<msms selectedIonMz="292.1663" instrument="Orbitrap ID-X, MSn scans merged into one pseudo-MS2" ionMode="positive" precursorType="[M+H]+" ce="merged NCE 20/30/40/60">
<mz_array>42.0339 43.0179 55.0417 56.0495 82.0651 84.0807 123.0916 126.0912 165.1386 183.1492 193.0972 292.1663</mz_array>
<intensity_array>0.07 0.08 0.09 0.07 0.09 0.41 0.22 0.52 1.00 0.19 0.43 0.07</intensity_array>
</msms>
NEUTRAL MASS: 291.1583
PRECURSOR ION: C15H22N3O3+
FRAGMENTS: 193.0972 C10H13N2O2+; 165.1386 C10H17N2+; 126.0912 C7H12NO+
FORMULA: C15H21N3O3
RDBE: 7
GROUPS: amide; pyrrolidine
SMILES: CC(=O)N(CC1CCCN1C(=O)Cc1ccon1)C1CC1
